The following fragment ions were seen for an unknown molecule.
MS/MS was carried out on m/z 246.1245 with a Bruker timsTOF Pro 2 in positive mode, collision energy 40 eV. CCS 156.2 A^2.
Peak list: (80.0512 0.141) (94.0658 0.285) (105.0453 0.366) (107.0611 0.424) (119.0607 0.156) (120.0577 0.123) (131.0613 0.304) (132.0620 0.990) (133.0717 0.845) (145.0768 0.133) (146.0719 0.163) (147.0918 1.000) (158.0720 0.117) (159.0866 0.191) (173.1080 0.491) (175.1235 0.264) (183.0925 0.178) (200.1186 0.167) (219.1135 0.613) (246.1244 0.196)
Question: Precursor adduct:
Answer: [M+H]+
Question: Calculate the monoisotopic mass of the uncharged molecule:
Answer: 245.1164
Question: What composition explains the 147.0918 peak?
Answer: C9H11N2+
Question: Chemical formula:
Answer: C13H15N3O2
Question: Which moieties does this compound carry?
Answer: carboxylic acid, aniline nitrogen, nitrile, pyridine, piperidine
Question: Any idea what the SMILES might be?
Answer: CC1CC(C(=O)O)CN(c2cnccc2C#N)C1
